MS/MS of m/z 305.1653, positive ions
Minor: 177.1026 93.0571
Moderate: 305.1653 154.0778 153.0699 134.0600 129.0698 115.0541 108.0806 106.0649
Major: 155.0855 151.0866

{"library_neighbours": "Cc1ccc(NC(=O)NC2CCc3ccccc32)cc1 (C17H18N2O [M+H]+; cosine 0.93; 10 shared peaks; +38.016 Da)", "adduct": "[M+H]+", "neutral_mass": "304.1576", "formula": "C20H20N2O", "precursor_ion": "C20H21N2O+", "fragments": "155.0855 C12H11+, 154.0778 C12H10+, 153.0699 C12H9+, 151.0866 C8H11N2O+, 134.0600 C8H8NO+, 129.0698 C10H9+, 108.0806 C7H10N+, 106.0649 C7H8N+", "class": "Benzenoids > Naphthalenes", "smiles": "O=C(NC(C)c1cccc2ccccc12)c1cc(N)ccc1C", "instrument": "Orbitrap ID-X", "collision_energy": "stepped or merged NCE 15/20/60"}
